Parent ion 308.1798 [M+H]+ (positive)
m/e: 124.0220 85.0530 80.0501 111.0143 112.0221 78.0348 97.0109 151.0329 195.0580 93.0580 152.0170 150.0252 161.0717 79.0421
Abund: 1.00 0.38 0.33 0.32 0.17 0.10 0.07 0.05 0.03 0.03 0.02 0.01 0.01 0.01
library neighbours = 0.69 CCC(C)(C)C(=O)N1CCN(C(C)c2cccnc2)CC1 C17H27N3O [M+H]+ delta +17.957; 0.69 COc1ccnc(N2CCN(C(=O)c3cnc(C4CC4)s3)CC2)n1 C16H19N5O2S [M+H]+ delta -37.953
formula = C16H25N3OS
name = N-[2-(cycloheptylamino)ethyl]-2-(pyridin-4-ylsulfanyl)acetamide
smiles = O=C(CSc1ccncc1)NCCNC1CCCCCC1
instrument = Bruker timsTOF Pro 2
collision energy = 60 eV
ccs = 173.6
